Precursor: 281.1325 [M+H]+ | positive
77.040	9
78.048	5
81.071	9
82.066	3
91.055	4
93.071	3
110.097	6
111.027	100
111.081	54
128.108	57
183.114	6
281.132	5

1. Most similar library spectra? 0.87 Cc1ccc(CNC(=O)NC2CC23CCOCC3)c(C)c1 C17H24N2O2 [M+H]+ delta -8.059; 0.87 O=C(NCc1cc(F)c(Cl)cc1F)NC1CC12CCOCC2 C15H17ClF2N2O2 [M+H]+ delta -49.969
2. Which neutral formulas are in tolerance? C14H20N2O2S (+2.4 ppm), C13H22ClFO3 (+3.8 ppm), C13H25ClO2S (-4.1 ppm), C10H20N2O7 (-6.5 ppm); 23 CHNOPSFCl formulas within 10 ppm
3. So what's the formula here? C14H20N2O2S
4. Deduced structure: C1C(NC(=O)NCc2cc(C)cs2)C12CCOCC2
5. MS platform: Bruker timsTOF Pro 2
6. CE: stepped 20/40/60 eV
7. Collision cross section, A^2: 162.2
